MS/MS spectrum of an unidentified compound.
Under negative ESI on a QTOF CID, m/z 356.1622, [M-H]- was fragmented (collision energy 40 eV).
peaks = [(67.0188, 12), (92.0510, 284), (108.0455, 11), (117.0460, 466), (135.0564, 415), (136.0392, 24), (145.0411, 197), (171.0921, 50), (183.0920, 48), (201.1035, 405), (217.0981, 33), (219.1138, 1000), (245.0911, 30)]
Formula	C19H23N3O4
Smiles	Cc1noc(C)c1CC(=O)Nc1ccccc1C(=O)NCC1CCCO1
Name	2-[2-(3,5-dimethyl-1,2-oxazol-4-yl)acetamido]-N-[(oxolan-2-yl)methyl]benzamide
